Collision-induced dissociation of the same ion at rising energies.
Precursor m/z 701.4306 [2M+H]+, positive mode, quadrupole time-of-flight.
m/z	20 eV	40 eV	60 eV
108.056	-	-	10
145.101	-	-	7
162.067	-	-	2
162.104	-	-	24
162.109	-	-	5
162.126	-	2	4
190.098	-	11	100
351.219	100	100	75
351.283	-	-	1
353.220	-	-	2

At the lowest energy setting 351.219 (C21H27N4O+) is the base peak; at the highest, 190.098 (C10H12N3O+) is.
{"formula": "C21H26N4O", "smiles": "CC1CC(c2ccccc2)N(C(=O)C2CCN(c3cnccn3)CC2)C1"}
